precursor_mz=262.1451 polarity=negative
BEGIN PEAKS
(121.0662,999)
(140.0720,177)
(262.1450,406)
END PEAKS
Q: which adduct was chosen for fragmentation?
[M-H]-
Formulas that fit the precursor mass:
C15H21NO3 (+0.9 ppm), C13H23F2NS (+1.7 ppm), C10H22ClN5O (+4.1 ppm), C9H22N5O2P (+4.8 ppm); 8 CHNOPSFCl formulas within 10 ppm
What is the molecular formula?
C15H21NO3
Which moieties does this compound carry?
carboxylic acid, tertiary amine, benzene ring, pyrrolidine
Enter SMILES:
O=C(O)C1CCN(CCOc2cc(C)ccc2C)C1
Instrument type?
Bruker timsTOF Pro 2
Collision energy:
20 eV
Collision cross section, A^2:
168.3
